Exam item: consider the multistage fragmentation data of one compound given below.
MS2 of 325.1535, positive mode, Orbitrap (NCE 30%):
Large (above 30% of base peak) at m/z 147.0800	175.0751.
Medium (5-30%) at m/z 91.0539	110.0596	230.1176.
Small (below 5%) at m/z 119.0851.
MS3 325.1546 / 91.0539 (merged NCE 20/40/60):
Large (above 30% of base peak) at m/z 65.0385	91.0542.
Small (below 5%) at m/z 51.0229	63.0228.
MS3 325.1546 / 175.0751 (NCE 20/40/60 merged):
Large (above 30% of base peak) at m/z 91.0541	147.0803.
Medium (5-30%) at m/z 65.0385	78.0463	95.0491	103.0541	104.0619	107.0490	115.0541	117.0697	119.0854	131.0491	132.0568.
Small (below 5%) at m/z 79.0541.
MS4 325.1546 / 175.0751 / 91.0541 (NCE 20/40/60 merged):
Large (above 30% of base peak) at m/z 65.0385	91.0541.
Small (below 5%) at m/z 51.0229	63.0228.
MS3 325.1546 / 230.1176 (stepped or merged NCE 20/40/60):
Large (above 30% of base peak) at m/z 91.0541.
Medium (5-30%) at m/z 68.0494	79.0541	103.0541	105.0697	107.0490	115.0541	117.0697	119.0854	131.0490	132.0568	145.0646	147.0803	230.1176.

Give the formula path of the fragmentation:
C19H21N2O3+, minus C12H14N2O3 gives C7H7+
C19H21N2O3+, minus C8H10N2O gives C11H11O2+, minus C4H4O2 gives C7H7+
C19H21N2O3+, minus C5H5NO gives C14H16NO2+
{"adduct": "[M+H]+", "formula": "C19H20N2O3", "smiles": "COc1ccccc1C1(C(=O)N2CC(Oc3ccncc3)C2)CC1"}
